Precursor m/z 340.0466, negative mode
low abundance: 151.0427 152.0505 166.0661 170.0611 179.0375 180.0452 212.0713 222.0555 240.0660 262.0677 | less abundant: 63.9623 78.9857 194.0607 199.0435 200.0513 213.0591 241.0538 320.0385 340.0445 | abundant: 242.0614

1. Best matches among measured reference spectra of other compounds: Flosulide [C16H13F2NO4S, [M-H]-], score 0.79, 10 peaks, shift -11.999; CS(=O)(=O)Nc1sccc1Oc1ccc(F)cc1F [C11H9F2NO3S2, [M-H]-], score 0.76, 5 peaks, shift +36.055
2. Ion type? [M-H]-
3. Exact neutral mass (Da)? 341.0533
4. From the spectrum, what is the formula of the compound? C15H13F2NO4S
5. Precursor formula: C15H12F2NO4S-
6. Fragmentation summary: 320.0385 C15H11FNO4S-, 242.0614 C14H9FNO2-, 78.9857 CH3O2S-
7. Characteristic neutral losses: FH (hydrogen fluoride) to 320.0385
8. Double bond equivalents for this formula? 9
9. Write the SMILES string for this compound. O=C(C)c1ccc(NS(C)(=O)=O)c(Oc2ccc(F)cc2F)c1
10. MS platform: Orbitrap ID-X, MSn scans merged into one pseudo-MS2
11. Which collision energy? NCE 15/20/30/40/60 merged
